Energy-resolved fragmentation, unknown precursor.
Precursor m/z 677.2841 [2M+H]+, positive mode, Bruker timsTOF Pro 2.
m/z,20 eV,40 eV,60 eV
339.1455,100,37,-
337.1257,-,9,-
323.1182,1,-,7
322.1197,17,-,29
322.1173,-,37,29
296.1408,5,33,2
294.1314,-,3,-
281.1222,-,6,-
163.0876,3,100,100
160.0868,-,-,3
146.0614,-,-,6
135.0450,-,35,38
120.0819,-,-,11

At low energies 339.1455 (C18H19N4O3+) dominates the spectrum; 163.0876 (C9H11N2O+) does so at high energies.
Key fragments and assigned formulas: 339.1455 C18H19N4O3+; 322.1173 C18H16N3O3+; 296.1408 C17H18N3O2+; 163.0876 C9H11N2O+; 120.0819 C8H10N+. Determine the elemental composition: C18H18N4O3. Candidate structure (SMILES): COc1ccc(-c2nc(CNc3ccc(C(N)=O)c(C)c3)no2)cc1.
